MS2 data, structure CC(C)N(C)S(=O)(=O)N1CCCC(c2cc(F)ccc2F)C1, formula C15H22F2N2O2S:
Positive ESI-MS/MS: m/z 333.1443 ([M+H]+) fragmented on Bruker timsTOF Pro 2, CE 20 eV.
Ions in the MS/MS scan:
{"mass_to_charge": [123.0227, 127.0358, 136.0429, 181.0828, 196.0938, 198.1084, 260.0551, 291.0979, 293.0953, 333.1450],
 "ab": [8, 2, 3, 4, 35, 3, 4, 100, 7, 21],
 "annotation": ["", "C7H5F2+", "C4H10NO2S+", "C11H11F2+", "C11H12F2N+", "C11H14F2N+", "C11H12F2NO2S+", "C12H17F2N2O2S+", "", "C15H23F2N2O2S+"]}
CCS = 173.0
